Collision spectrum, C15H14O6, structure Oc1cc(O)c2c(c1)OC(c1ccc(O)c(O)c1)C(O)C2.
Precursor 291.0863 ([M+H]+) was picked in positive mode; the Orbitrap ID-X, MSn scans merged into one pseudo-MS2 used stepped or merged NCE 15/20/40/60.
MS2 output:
m/z: 165.054 147.044 139.039 123.044 119.049 91.054 77.038 51.023
intensity: 142 263 999 545 162 218 157 304
